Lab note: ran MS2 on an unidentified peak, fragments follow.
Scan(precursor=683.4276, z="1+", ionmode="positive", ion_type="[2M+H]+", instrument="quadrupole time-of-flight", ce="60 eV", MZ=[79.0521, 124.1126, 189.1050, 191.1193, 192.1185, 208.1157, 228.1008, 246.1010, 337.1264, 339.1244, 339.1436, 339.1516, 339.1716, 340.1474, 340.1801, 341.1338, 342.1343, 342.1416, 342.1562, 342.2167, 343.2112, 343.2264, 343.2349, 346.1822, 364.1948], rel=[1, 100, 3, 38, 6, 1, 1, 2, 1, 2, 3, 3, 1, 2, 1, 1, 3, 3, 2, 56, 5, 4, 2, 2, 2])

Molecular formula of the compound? C20H27N3O2. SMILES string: c12c(cccc1NC(C)=O)CN(C(=O)C1CC3CCCCC3N1)CC2.
